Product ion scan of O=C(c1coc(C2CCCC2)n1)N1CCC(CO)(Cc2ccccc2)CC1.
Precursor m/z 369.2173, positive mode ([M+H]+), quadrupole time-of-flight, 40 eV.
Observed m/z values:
{"mz_array": [81.070, 91.055, 96.008, 129.070, 136.076, 143.086, 164.071, 171.117, 182.081, 188.144, 193.097, 369.217],
 "intensity_array": [0.07, 0.12, 0.04, 0.07, 0.14, 0.04, 1.00, 0.03, 0.06, 0.06, 0.06, 0.07]}
CCS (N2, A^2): 194.1
